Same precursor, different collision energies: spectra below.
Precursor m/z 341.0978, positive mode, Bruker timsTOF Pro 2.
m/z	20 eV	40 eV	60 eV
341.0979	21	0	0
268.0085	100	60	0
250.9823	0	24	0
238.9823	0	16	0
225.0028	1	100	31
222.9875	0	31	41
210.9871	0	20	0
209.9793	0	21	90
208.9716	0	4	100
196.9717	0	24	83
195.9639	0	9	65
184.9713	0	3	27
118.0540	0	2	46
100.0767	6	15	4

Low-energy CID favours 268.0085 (C10H11BrN3O+), whereas high-energy CID favours 208.9716 (C8H6BrN2+).
1. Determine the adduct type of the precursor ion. [M+H]+
2. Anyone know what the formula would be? C14H21BrN4O
3. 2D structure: CCN(CC)C(=O)N1CCCC(c2ncc(Br)cn2)C1
